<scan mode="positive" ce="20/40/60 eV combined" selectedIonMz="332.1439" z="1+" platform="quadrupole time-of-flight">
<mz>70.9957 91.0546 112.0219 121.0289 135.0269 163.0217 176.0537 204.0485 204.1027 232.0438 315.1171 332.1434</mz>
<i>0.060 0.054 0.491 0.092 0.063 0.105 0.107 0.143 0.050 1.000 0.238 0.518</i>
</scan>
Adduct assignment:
[M+H]+
Formula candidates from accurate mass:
C25H17N (+1.6 ppm), C22H18FNO (-1.9 ppm), C17H21N3O2S (+3.6 ppm), C19H22ClNO2 (+8.2 ppm), C18H22NO3P (+8.7 ppm); 52 CHNOPSFCl formulas within 10 ppm
Formula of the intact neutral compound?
C17H21N3O2S
Suggested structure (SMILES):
c1(COc2cccc(C(=O)N3CCCC(N)C3)c2)csc(C)n1
Compound:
(3R)-1-{3-[(2-methyl-1,3-thiazol-4-yl)methoxy]benzoyl}piperidin-3-amine
